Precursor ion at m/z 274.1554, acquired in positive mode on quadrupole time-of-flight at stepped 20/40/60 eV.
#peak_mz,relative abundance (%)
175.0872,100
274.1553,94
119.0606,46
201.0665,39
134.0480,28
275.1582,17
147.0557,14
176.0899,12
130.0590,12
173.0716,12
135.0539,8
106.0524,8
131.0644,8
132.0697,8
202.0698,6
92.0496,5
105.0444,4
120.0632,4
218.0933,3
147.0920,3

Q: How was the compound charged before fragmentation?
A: [M+H]+
Q: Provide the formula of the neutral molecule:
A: C15H19N3O2
Q: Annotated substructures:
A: amide; benzene ring; imidazole
Q: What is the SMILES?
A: CC(C)CNC(=O)c1ccc2[nH]c(=O)n(C3CC3)c2c1
